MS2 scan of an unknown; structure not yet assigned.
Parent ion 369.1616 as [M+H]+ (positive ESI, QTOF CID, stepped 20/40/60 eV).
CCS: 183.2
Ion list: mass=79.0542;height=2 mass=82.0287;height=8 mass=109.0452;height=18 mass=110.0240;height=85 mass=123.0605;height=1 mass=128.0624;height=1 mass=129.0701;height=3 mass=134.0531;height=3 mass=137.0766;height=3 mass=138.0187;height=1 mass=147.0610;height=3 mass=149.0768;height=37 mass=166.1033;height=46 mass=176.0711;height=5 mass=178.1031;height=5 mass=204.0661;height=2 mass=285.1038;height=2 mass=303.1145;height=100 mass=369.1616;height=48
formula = C21H21FN2O3
groups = amide; imide; benzene ring; aryl fluoride
smiles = CC1c2ccc(F)cc2CCN1C(=O)CN1C(=O)C2C3C=CC(C3)C2C1=O
